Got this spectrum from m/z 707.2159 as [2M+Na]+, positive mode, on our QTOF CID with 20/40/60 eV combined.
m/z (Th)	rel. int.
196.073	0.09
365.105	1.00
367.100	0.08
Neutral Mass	342.1150
Formula	C17H18N4O2S
Smiles	CCc1ccc(S(=O)(=O)Nc2ccn(Cc3ccccn3)n2)cc1
Name	4-ethyl-N-{1-[(pyridin-2-yl)methyl]-1H-pyrazol-3-yl}benzene-1-sulfonamide
